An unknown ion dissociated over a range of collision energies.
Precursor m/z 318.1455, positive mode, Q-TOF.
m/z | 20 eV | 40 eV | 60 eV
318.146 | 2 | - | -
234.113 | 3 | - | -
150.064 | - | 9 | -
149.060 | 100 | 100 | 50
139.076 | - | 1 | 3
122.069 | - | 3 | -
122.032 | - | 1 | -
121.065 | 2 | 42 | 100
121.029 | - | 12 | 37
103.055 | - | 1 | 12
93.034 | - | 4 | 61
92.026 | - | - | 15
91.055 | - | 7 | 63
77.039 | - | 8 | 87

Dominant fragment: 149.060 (C9H9O2+) at low energy, 121.065 (C8H9O+) at high energy.
{"adduct": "[M+H]+", "formula": "C16H19N3O4", "smiles": "CCOc1cccc(C(=O)N2CCOCC2c2nnc(C)o2)c1"}
